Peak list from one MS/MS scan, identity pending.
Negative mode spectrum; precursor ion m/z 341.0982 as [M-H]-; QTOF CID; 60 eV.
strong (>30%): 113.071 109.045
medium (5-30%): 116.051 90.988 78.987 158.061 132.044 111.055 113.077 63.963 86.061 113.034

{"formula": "C15H19FN2O4S", "smiles": "c1ccc(CC(=O)NC(C)C(=O)N2CCS(=O)(=O)CC2)c(F)c1"}
